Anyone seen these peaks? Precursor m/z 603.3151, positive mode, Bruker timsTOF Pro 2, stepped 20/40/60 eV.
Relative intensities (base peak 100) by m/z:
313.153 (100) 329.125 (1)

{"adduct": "[2M+Na]+", "formula": "C16H22N2O3", "precursor_ion": "C32H44N4NaO6+"}
